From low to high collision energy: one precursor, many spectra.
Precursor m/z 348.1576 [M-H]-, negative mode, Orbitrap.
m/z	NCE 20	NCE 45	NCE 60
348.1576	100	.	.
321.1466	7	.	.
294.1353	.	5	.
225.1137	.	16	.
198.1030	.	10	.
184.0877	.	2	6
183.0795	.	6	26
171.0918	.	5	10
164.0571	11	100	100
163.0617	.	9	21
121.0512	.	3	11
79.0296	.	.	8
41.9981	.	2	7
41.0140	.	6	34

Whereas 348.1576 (C18H18N7O-) is the most intense fragment under gentle conditions, 164.0571 (C6H6N5O-) prevails under harsh ones.
{"fragments": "198.1030 C12H12N3-, 183.0795 C11H9N3-, 171.0918 C11H11N2-, 164.0571 C6H6N5O-, 121.0512 C5H5N4-", "formula": "C18H19N7O", "smiles": "Cc1ccc(C)c(-n2ncc(Nc3nc4c(cnn4C)c(=O)[nH]3)c2C)c1"}
